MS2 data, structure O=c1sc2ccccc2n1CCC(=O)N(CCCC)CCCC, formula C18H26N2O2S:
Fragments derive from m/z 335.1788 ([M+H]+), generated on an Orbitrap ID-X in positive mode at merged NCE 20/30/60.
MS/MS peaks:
55.0177 35 C3H3O+
57.0698 3 C4H9+
130.1590 4 C8H20N+
136.0214 38 C7H6NS+
152.0163 14 C7H6NOS+
164.0164 32 C8H6NOS+
184.1696 10 C11H22NO+
206.0270 100 C10H8NO2S+
335.1789 21 C18H27N2O2S+
